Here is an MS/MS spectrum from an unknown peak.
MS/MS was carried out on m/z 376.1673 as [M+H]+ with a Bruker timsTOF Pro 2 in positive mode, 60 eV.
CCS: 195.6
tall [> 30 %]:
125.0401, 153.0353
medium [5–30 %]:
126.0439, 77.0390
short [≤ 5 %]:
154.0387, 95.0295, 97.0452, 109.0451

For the [M+H]+ case the neutral comes to 376.1673 - 1.0073 = 375.1600 Da.
Elemental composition C19H22FN3O4 (+1.6 ppm, RDBE 10), picked from 85 formulas within 10 ppm.
Assigned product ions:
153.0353 C8H6FO2+, loss of C11H17N3O2
125.0401 C7H6FO+, loss of C12H17N3O3
95.0295 C6H4F+, loss of C13H19N3O4
77.0390 C6H5+, loss of C13H18FN3O4; phenyl
Fragment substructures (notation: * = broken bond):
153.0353 *Cc1ccc(C(=O)O)cc1F
125.0401 *C(=O)c1ccc(*)c(F)c1
95.0295 *c1ccc(*)c(F)c1
Confirmed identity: 4-{[4-(3-cyclopropyl-1,2,4-oxadiazol-5-yl)-4-methoxypiperidin-1-yl]methyl}-3-fluorobenzoic acid, C19H22FN3O4, COC1(c2nc(C3CC3)no2)CCN(Cc2ccc(C(=O)O)cc2F)CC1
